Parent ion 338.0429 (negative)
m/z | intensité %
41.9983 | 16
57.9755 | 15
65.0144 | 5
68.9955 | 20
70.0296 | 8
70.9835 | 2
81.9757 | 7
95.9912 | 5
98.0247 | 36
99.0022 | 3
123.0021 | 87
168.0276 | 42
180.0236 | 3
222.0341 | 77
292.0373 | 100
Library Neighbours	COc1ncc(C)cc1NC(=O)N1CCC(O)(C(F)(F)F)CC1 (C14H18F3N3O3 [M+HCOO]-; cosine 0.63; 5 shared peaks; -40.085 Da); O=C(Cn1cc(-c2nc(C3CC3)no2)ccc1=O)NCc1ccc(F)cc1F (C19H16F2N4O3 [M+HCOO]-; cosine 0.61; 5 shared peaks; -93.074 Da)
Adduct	[M+HCOO]-
Formula	C10H10F3N3O2S
Smiles	CC(O)(CNC(=O)c1csc2cncn12)C(F)(F)F
Instrument	Orbitrap ID-X, MSn scans merged into one pseudo-MS2
Collision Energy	merged NCE 15/20/40/60
